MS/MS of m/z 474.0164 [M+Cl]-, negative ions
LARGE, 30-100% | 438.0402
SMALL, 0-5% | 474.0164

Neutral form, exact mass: 439.0472
Candidate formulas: C18H15F2N3O4S2 (-0.5 ppm), C13H19ClN5O6PS (-2.8 ppm), C14H24Cl2FNO5S2 (+3.0 ppm); 158 CHNOPSFCl formulas within 5 ppm
Predicted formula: C18H15F2N3O4S2
Output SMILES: CC1CC(NC(=O)c2ccc(-c3noc(C(F)F)n3)cc2)c2ccsc2S1(=O)=O
Instrument: Orbitrap ID-X
CE: NCE 15
